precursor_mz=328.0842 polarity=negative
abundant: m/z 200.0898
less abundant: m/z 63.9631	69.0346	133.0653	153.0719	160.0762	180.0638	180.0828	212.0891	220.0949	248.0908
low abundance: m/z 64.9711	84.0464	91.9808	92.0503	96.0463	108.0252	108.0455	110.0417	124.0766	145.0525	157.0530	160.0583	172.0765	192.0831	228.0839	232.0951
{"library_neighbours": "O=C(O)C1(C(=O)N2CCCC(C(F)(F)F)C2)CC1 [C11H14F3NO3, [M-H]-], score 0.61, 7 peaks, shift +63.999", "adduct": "[M-H]-", "formula": "C12H18F3NO4S", "smiles": "COC(=O)C1(CS(=O)(=O)NCC2CC(C(F)(F)F)C2)CC1", "instrument": "Bruker timsTOF Pro 2", "collision_energy": "40 eV", "ccs": "171.1"}
